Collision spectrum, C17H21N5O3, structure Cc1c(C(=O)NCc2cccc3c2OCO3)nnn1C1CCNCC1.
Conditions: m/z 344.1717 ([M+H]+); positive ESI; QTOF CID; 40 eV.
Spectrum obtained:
77.0386 6
79.0542 5
82.0649 32
84.0807 70
108.0811 17
135.0445 100
136.0763 31
137.1079 6
146.0593 5
153.1268 24
165.1022 5
188.0704 6
